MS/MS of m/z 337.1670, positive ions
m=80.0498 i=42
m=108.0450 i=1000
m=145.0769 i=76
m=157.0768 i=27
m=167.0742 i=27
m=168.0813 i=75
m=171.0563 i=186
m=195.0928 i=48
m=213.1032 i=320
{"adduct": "[M+H]+", "neutral_mass": "336.1586", "candidate_formulas": "C19H20N4O2 (+3.3 ppm), C15H26ClFN2O3 (-5.6 ppm), C14H21ClN8 (+5.8 ppm); 41 CHNOPSFCl formulas within 10 ppm", "formula": "C19H20N4O2", "fragments": "213.1032 C13H13N2O+; 195.0928 C13H11N2+; 171.0563 C10H7N2O+; 168.0813 C12H10N+; 145.0769 C9H9N2+; 108.0450 C6H6NO+; 80.0498 C5H6N+", "smiles": "Cn1cccc1C(=O)NC1CCOC1c1ccnn1-c1ccccc1", "instrument": "Bruker timsTOF Pro 2", "collision_energy": "40 eV", "ccs": "177.4"}
